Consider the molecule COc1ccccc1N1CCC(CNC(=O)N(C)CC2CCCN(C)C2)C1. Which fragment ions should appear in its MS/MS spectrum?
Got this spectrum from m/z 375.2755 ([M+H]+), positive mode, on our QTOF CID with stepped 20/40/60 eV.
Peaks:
over 30%: 233.1295. 5 to 30%: 136.0768 / 143.1552 / 188.1081 / 375.2767. up to 5%: 110.0977 / 112.1131 / 120.0454 / 121.0533 / 162.0924 / 190.1237.
CCS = 191.9
